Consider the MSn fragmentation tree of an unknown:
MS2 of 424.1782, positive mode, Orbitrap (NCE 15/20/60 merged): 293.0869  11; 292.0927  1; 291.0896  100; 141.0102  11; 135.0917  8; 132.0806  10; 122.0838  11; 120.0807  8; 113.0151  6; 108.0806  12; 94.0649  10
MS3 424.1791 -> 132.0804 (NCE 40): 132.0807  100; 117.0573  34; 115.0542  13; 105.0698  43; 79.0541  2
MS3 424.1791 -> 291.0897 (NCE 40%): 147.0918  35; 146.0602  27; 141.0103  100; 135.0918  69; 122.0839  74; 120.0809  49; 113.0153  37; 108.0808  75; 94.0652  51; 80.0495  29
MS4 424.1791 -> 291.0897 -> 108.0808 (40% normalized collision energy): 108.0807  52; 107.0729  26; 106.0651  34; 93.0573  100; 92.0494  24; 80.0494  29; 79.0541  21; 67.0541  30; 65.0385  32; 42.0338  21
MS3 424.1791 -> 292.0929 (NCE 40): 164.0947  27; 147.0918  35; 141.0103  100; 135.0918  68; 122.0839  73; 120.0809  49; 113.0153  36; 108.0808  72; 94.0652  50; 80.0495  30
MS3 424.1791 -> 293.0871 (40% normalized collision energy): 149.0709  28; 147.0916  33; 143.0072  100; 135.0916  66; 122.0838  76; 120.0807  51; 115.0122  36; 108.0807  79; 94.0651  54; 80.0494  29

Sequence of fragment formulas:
C24H27ClN3O2+ -(C15H17ClN2O2)-> C9H10N+
C24H27ClN3O2+ -(C9H11N)-> C15H16ClN2O2+ -(C8H6ClNO2)-> C7H10N+
- How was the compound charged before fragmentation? [M+H]+
- Formula: C24H26ClN3O2
- Top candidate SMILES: Cn1cccc1C(CNC(=O)COc1ccc(Cl)cc1)N1CCc2ccccc2C1
